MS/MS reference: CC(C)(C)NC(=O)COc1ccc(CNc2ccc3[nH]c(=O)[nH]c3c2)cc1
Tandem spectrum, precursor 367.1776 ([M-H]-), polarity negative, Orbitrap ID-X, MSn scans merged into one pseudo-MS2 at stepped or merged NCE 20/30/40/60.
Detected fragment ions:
(41.0030, 4.8%) (41.9983, 21.7%) (119.0498, 5.0%) (147.0432, 100.0%) (148.0510, 6.4%) (367.1758, 8.1%)
